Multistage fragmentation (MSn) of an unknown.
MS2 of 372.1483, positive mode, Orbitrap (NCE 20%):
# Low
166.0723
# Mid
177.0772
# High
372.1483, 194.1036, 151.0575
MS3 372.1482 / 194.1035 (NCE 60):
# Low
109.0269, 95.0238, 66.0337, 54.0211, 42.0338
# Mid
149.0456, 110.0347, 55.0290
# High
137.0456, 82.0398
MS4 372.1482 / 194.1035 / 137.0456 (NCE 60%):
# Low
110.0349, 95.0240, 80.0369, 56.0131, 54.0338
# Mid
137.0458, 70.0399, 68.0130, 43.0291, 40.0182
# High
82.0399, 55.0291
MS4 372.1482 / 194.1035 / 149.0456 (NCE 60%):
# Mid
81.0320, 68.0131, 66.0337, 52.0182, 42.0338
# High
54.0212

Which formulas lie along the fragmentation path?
C18H22N5O2S+, minus C10H10OS gives C8H12N5O+, minus C3H7N gives C5H5N4O+
C18H22N5O2S+, minus C10H10OS gives C8H12N5O+, minus C2H7N gives C6H5N4O+
1. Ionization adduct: [M+H]+
2. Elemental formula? C18H21N5O2S
3. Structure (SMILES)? n1nc(CNC(=O)C2(c3cccs3)CCCC2)n2ccnc(OCC)c12
